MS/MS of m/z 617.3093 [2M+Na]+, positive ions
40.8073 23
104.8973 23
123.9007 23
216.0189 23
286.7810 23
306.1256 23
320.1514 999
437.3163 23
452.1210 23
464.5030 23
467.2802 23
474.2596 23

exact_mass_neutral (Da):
297.1590
Which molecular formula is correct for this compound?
C16H19N5O
Structural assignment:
c1cc2nc(C)nn2nc1N(C)Cc1ccc(OC)c(C)c1
Instrument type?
Bruker timsTOF Pro 2
Collision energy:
40 eV
CCS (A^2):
230.1
